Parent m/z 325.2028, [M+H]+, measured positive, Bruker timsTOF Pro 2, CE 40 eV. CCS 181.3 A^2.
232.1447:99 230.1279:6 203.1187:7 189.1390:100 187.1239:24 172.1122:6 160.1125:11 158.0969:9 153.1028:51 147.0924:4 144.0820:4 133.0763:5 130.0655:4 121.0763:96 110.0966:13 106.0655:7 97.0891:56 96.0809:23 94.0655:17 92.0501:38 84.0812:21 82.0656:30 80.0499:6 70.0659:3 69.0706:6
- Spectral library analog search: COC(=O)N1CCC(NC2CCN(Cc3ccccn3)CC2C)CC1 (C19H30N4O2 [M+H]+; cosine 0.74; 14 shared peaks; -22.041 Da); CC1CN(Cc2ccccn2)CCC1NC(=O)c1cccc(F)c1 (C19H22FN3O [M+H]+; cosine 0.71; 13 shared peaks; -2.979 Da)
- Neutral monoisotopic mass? 324.1950
- What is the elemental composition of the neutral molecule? C19H24N4O
- Which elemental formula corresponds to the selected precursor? C19H25N4O+
- Library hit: 3-{3-methyl-1-[(pyridin-2-yl)methyl]piperidin-4-yl}-1-phenylurea
- Output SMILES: CC1CN(Cc2ccccn2)CCC1NC(=O)Nc1ccccc1
